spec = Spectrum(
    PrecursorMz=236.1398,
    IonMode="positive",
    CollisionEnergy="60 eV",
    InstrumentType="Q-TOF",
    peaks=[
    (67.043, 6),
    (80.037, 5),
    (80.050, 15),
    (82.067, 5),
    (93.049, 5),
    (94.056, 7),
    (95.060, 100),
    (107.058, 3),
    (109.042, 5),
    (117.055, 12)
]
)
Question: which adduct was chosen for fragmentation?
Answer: [M+H-CH3OH]+
Question: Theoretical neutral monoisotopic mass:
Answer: 267.1583
Question: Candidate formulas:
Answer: C13H21N3O3 (+1.7 ppm), C11H26NO4P (-4.5 ppm), C11H18FN7 (-7.6 ppm), C13H21F4N (-8.5 ppm); 10 CHNOPSFCl formulas within 10 ppm
Question: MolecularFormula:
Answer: C13H21N3O3
Question: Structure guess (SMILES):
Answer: COCC1CC(OC)CN1C(=O)Cc1ccnn1C
